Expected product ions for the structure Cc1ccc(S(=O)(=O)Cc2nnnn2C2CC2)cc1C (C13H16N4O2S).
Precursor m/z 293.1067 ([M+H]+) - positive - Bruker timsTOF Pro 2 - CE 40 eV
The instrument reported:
77.0392 10 C6H5+
79.0547 12
91.0549 9 C7H7+
103.0551 10 C8H7+
105.0708 100 C8H9+
119.0862 4
125.0422 3 C7H9S+
131.0867 25
133.0766 3
146.1093 5
153.0380 8 C8H9OS+
169.0319 3 C8H9O2S+
